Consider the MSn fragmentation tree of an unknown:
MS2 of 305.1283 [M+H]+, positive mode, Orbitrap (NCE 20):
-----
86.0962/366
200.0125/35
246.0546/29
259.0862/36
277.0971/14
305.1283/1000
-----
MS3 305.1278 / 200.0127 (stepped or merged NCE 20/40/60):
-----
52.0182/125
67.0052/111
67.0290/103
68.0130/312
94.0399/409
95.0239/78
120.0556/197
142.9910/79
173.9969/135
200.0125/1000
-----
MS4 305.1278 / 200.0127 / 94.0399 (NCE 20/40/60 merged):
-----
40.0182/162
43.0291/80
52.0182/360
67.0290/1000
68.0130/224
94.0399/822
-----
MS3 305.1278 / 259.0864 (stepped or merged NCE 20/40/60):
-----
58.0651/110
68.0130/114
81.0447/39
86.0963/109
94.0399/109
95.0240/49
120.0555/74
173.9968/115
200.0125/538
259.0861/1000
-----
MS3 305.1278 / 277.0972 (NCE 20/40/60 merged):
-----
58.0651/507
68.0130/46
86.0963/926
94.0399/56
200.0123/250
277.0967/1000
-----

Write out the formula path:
C11H21N4O4S+, minus C5H15NO gives C6H6N3O3S+
C11H21N4O4S+, minus C2H6O gives C9H15N4O3S+
C11H21N4O4S+, minus C2H4 gives C9H17N4O4S+
formula: C11H20N4O4S
smiles: CCOC(=O)c1cn[nH]c1S(=O)(=O)NCCN(C)CC
